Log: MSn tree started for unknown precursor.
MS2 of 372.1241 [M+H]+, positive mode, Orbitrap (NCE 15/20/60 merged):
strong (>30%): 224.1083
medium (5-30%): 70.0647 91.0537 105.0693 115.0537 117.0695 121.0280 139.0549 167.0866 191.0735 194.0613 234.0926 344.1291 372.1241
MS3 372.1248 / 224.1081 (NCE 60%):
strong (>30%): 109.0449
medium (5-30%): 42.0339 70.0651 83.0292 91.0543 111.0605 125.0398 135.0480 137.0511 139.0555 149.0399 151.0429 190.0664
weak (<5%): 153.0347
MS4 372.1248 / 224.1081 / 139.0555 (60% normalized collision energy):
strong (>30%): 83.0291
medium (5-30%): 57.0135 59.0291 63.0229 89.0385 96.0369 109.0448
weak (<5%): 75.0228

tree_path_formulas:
C20H19FNO5+, minus C8H4O3 gives C12H15FNO2+, minus C4H7NO gives C8H8FO+
- Deduce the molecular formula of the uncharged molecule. C20H18FNO5
- SMILES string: CCC1Oc2ccccc2C(=O)N(CC(=O)c2cc(F)ccc2OC)C1=O
